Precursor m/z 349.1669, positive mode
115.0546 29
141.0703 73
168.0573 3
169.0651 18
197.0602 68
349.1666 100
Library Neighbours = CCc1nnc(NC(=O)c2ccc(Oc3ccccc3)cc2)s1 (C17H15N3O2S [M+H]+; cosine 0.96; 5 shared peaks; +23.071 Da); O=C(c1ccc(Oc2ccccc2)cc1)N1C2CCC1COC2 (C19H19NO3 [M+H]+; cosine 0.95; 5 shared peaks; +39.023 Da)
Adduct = [M+H]+
Formula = C20H20N4O2
Fragments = 197.0602 C13H9O2+; 169.0651 C12H9O+; 141.0703 C11H9+
Smiles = CCc1nnc2n1CCN(C(=O)c1cccc(Oc3ccccc3)c1)C2
Name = 3-ethyl-7-(3-phenoxybenzoyl)-5H,6H,7H,8H-[1,2,4]triazolo[4,3-a]pyrazine
Instrument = Bruker timsTOF Pro 2
Collision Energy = 20/40/60 eV combined
Ccs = 185.2
